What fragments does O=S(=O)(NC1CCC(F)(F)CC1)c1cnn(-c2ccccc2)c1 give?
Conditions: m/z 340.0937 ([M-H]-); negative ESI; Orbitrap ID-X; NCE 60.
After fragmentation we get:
143.061:100 141.045:24 120.045:2 116.050:6 92.050:35 63.962:4 50.003:24
